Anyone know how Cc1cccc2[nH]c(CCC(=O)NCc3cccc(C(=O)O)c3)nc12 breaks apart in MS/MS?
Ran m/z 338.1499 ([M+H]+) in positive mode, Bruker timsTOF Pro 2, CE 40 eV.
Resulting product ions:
strong (>30%): 145.0765 [C9H9N2+] 187.0871 [C11H11N2O+]
medium (5-30%): 135.0444 [C8H7O2+] 159.0922 [C10H11N2+]
